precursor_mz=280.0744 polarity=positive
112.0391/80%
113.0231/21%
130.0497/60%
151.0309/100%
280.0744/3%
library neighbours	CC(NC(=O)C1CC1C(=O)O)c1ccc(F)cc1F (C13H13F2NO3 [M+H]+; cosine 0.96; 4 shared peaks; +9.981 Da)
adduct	[M+H]+
candidate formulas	C10H7F2N7O (-3.2 ppm), C14H14ClNO3 (+3.2 ppm), C13H14NO4P (+3.9 ppm), C20H9NO (-4.6 ppm); 21 CHNOPSFCl formulas within 5 ppm
formula	C14H14ClNO3
smiles	O=C(O)C1CC1C(=O)NC1CCc2c(Cl)cccc21
instrument	Orbitrap ID-X
collision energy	20% (normalized)
